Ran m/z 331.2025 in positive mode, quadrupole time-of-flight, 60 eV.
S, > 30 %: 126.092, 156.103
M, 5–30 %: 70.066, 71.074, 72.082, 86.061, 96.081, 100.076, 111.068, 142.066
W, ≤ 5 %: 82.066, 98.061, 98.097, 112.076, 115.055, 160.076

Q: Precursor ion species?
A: [M+H]+
Q: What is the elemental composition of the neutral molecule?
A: C19H26N2O3
Q: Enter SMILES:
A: O=C(CCN1CCOC2(CCOC2)C1)N1CCc2ccccc2C1
